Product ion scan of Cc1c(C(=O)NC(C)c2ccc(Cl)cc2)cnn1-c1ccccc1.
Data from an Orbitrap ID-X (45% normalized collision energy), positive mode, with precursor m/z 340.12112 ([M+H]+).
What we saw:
103.05396(16) [C8H7+],
118.06484(30) [C8H8N+],
139.03059(100) [C8H8Cl+],
159.09137(27) [C10H11N2+],
185.07071(37) [C11H9N2O+],
202.09723(16) [C11H12N3O+],
340.12057(5) [C19H19ClN3O+]
